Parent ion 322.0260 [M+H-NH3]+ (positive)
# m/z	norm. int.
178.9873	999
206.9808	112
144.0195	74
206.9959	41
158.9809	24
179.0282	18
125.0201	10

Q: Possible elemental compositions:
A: C8H17ClF2N4O2S2 (+0.9 ppm), C13H11ClF4N2O2 (+2.2 ppm), C9H18ClF2N2O3PS (+6.0 ppm), C12H17ClFN2O2PS (+9.4 ppm); 119 CHNOPSFCl formulas within 10 ppm
Q: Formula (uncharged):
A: C13H11ClF4N2O2
Q: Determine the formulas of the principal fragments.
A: 178.9873 C7H3ClF3+
Q: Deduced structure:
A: NC(=O)C1CC(F)CN1C(=O)c1ccc(Cl)c(C(F)(F)F)c1
Q: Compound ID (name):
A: (2S,4R)-1-[4-chloro-3-(trifluoromethyl)benzoyl]-4-fluoropyrrolidine-2-carboxamide
Q: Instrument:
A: Bruker timsTOF Pro 2
Q: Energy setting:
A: 60 eV
Q: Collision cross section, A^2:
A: 162.4
